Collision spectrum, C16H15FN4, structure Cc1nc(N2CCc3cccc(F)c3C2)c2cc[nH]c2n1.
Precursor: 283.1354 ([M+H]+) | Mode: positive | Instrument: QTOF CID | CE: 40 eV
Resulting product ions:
  mz:93.0456 int:60
  mz:107.0611 int:22
  mz:115.0550 int:54
  mz:120.0567 int:90
  mz:132.0568 int:114
  mz:133.0504 int:43
  mz:134.0721 int:23
  mz:135.0618 int:98
  mz:161.0835 int:999
  mz:198.0723 int:22
  mz:215.0986 int:42
  mz:225.0837 int:51
  mz:226.0811 int:26
  mz:242.1094 int:49
  mz:283.1363 int:556
